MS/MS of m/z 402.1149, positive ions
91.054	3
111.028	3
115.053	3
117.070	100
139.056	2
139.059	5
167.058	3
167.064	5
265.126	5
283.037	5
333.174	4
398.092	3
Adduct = [M+Na]+
Neutral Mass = 379.1254
Formula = C19H22FNO4S
Precursor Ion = C19H22FNNaO4S+
Smiles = C1CC(N(CCO)S(=O)(=O)c2ccc(OC)c(F)c2C)c2ccccc21
Instrument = Bruker timsTOF Pro 2
Collision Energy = 40 eV
Ccs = 191.8
